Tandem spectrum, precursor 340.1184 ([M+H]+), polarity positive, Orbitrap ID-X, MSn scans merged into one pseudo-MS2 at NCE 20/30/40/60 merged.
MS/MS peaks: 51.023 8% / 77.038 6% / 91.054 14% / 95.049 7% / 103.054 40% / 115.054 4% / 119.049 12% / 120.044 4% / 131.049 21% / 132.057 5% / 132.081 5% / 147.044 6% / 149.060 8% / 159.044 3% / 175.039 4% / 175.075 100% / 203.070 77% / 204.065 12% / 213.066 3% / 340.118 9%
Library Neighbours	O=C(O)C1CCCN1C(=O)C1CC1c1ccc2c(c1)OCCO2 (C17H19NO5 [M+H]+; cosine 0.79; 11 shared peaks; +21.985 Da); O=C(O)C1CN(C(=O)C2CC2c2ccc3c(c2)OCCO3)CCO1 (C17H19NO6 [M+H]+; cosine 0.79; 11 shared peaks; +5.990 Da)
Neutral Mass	339.1107
Formula	C19H17NO5
Fragments	204.065 C11H10NO3+, 203.070 C12H11O3+, 175.075 C11H11O2+, 149.060 C9H9O2+, 131.049 C9H7O+, 119.049 C8H7O+, 103.054 C8H7+, 91.054 C7H7+
Smiles	c12ccc(C3CC3C(=O)Nc3ccc(C(=O)O)cc3)cc1OCCO2
